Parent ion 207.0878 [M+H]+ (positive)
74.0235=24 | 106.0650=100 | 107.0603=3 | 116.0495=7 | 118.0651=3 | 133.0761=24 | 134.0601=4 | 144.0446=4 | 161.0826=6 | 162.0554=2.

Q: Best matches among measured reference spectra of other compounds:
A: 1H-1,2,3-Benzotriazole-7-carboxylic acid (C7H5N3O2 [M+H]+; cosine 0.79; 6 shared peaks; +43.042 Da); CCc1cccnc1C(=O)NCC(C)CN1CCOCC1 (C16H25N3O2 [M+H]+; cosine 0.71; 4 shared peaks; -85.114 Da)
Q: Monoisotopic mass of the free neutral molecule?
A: 206.0804
Q: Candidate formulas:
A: C9H10N4O2 (+0.7 ppm), C9H18OS2 (+3.0 ppm), C6H11FN4O3 (-4.8 ppm)
Q: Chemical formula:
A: C9H10N4O2
Q: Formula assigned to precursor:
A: C9H11N4O2+
Q: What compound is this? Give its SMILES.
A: C(N)(Cc1ccc(N=[N+]=[N-])cc1)C(=O)O
Q: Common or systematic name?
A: 4-Azido-L-phenylalanine
Q: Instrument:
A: Orbitrap ID-X
Q: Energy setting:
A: 20% (normalized)
